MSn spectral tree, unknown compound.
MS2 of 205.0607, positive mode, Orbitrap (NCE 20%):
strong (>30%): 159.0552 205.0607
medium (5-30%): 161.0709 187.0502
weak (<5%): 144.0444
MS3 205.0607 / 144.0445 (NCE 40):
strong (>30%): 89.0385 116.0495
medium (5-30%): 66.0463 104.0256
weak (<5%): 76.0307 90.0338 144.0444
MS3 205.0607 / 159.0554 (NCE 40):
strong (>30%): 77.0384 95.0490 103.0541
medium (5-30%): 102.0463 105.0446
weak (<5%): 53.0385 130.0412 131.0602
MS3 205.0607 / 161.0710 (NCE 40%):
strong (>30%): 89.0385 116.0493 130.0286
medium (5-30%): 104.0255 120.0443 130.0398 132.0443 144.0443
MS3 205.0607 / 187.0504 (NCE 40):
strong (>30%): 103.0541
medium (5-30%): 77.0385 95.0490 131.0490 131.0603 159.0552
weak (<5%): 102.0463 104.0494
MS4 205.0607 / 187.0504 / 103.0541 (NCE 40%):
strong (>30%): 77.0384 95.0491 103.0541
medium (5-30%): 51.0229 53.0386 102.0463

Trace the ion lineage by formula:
C10H9N2O3+, minus CH3NO2 gives C9H6NO+
C10H9N2O3+, minus CH2O2 gives C9H7N2O+
C10H9N2O3+, minus CO2 gives C9H9N2O+
C10H9N2O3+, minus H2O gives C10H7N2O2+
adduct: [M+H]+
formula: C10H8N2O3
smiles: O=C(O)Cc1n[nH]c(=O)c2ccccc12
